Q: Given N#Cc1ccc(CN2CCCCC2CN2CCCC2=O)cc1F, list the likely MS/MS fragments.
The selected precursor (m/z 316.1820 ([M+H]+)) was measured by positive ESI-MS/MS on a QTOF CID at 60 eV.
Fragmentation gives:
intense [> 30 %]: m/z 134.0411
moderate [5–30 %]: m/z 70.0656, 79.0548, 86.0606, 98.0608, 107.0300
faint [≤ 5 %]: m/z 69.0340, 77.0394, 81.0702, 84.0813, 96.0816
Collision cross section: 175.8
